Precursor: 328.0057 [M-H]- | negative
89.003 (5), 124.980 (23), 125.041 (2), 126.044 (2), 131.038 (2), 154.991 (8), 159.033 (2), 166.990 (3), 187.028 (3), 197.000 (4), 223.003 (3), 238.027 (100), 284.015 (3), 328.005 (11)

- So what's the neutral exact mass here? 329.0125
- Suggest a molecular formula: C13H12ClNO5S
- Structure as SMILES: O1COc2cc(C(=O)NC3(C(=O)O)CCSC3)cc(Cl)c21
- Which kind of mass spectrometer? Bruker timsTOF Pro 2
- Energy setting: stepped 20/40/60 eV
- CCS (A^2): 175.4
